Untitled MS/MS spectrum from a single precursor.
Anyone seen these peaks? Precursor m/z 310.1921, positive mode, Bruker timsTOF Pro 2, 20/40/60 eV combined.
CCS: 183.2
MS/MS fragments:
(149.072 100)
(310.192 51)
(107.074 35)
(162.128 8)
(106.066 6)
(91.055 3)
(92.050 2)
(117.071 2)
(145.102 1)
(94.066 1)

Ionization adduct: [M+H]+. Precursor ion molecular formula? C19H24N3O+. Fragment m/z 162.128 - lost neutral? C8H8N2O. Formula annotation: C19H23N3O. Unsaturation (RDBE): 10. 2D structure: Cc1ccc(CNC(=O)N2CCC(Cc3ccccc3)C2)cn1.
